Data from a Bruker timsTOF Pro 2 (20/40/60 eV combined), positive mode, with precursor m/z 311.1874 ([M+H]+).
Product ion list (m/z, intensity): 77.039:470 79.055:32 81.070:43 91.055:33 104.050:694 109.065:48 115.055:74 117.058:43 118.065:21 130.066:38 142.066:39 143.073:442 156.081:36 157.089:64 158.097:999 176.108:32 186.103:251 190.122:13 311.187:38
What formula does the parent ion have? C18H23N4O+. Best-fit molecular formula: C18H22N4O. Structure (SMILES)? CC(C)(NC(=O)C1C2CCCC21)c1cn(-c2ccccc2)nn1.
